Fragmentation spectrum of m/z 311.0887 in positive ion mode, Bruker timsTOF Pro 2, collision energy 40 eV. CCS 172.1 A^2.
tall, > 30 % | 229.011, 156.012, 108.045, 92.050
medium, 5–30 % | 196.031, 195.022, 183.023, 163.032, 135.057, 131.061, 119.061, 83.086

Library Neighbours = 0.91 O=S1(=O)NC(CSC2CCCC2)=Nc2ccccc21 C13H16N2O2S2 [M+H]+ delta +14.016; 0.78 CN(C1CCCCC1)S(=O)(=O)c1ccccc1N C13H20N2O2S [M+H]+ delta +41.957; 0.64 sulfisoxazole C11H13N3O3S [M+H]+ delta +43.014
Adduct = [M+H]+
Formula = C14H18N2O2S2
Precursor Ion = C14H19N2O2S2+
Fragments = 229.011 C8H9N2O2S2+; 195.022 C8H7N2O2S+; 156.012 C6H6NO2S+
Smiles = O=S1(=O)NC(CSC2CCCCC2)=Nc2ccccc21
